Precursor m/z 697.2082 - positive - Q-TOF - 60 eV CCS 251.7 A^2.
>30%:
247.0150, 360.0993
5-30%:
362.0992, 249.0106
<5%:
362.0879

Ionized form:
[2M+Na]+
State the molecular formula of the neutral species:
C15H19N3O4S
Structural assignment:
CC(C)(C)C(NC(=O)CCc1nnc(-c2ccsc2)o1)C(=O)O
Known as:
3,3-dimethyl-2-{3-[5-(thiophen-3-yl)-1,3,4-oxadiazol-2-yl]propanamido}butanoic acid
